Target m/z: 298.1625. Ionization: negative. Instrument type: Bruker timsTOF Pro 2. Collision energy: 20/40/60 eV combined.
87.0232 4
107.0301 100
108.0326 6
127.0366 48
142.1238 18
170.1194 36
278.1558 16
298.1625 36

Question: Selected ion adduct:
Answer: [M-H]-
Question: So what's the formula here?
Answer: C16H23F2NO2
Question: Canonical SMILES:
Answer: CCC(CC)(CCO)CNC(=O)c1cc(C)c(F)cc1F
